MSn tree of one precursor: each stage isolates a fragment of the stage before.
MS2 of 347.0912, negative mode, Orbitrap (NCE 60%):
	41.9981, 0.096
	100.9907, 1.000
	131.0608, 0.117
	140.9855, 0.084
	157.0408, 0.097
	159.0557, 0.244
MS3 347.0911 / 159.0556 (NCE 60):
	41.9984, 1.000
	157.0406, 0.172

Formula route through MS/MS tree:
C16H16ClN4O3-, minus C7H9ClN2O2 gives C9H7N2O-
1. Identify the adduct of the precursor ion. [M-H]-
2. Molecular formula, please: C16H17ClN4O3
3. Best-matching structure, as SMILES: COCC(=O)N1CCc2cc(NC(=O)Cn3cc(Cl)cn3)ccc21
